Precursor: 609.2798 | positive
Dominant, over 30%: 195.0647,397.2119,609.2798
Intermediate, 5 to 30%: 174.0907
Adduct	[M+H]+
Formula	C33H40N2O9
Precursor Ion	C33H41N2O9+
Class	Alkaloids and derivatives > Yohimbine alkaloids
Name	reserpine
Smiles	COC(=O)C1C2CC3c4[nH]c5cc(OC)ccc5c4CCN3CC2CC(OC(=O)c2cc(OC)c(OC)c(OC)c2)C1OC
Reported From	Rauvolfia serpentina, Rauvolfia verticillata, Alstonia constricta and 11 more
Instrument	Orbitrap ID-X
Collision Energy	20% (normalized)
